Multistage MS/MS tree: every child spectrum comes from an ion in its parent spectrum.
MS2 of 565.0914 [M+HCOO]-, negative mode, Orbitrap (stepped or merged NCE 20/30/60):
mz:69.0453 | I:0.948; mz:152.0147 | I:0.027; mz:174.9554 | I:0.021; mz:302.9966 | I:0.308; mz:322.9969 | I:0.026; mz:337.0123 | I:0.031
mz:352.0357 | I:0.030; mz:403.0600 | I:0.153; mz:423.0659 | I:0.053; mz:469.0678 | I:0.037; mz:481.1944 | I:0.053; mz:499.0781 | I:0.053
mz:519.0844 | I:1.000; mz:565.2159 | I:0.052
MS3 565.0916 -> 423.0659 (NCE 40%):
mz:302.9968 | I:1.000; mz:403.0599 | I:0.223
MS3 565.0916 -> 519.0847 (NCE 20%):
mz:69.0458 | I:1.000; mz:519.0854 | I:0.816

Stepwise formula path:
C22H19ClF5N4O6- -(CH2O2)-> C21H17ClF5N4O4-
Proposed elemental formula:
C21H18ClF5N4O4
Which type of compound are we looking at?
Benzene and substituted derivatives / Anilides
Structure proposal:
CCn1c(CO)nn(-c2cc(OC(C)C(F)(F)F)c(C(=O)Nc3c(F)cccc3Cl)cc2F)c1=O
